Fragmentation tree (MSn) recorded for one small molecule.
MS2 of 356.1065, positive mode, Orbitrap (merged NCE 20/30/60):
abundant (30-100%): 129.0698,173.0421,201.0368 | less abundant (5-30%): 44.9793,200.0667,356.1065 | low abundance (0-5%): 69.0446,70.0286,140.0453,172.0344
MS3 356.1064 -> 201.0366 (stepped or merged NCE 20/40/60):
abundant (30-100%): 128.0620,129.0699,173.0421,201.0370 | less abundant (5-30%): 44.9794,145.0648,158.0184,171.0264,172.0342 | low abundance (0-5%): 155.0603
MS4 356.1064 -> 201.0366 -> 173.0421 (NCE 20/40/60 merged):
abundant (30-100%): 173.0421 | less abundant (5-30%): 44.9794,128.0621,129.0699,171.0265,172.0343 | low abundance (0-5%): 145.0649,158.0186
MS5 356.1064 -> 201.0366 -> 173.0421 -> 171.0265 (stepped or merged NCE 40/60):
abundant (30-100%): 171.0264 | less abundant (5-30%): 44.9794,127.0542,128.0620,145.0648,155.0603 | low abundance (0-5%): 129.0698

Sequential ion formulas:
C18H18N3O3S+ -(C6H9N3O2)-> C12H9OS+ -(CO)-> C11H9S+ -(H2)-> C11H7S+
adduct: [M+H]+
formula: C18H17N3O3S
smiles: C1C2C(=O)NC(=O)N2CCN1C(=O)c1sccc1-c1ccc(C)cc1
